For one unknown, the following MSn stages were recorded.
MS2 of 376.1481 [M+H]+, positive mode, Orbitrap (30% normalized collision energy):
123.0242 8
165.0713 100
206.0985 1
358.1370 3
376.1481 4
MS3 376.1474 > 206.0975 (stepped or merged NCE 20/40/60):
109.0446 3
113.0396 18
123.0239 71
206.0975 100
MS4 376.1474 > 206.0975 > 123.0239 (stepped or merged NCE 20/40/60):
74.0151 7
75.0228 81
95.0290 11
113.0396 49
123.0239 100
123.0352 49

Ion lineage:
C21H24ClFNO2+ -(C9H11ClO)-> C12H13FNO+ -(C5H9N)-> C7H4FO+
formula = C21H23ClFNO2
name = haloperidol
smiles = O=C(CCCN1CCC(O)(c2ccc(Cl)cc2)CC1)c1ccc(F)cc1
